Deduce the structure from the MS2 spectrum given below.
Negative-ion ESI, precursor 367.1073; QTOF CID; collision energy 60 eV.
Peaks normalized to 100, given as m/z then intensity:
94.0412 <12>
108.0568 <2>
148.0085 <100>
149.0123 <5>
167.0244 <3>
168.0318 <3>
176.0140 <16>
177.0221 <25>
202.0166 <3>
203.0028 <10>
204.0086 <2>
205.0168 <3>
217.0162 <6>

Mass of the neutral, [M-H]- basis: 367.1073 + 1.0073 = 368.1146 Da
118 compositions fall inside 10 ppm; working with C18H17ClN6O (-1.8 ppm; RDBE 13).
Product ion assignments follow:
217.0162 C11H6ClN2O-, loss of C7H10N4
203.0028 C10H4ClN2O-, loss of C8H12N4
202.0166 C10H5ClN3-, loss of C8H11N3O
177.0221 C9H6ClN2-, loss of C9H10N4O
94.0412 C4H4N3-, loss of C14H12ClN3O
Matched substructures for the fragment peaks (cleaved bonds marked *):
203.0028 *C(=O)c1c[nH]nc1-c1ccc(Cl)cc1
177.0221 *c1c[nH]nc1-c1ccc(Cl)cc1
94.0412 *N(*)c1ncccn1
This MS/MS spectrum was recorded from N1(c2ncccn2)CCN(C(=O)c2c[nH]nc2-c2ccc(Cl)cc2)CC1, which has the formula C18H17ClN6O.
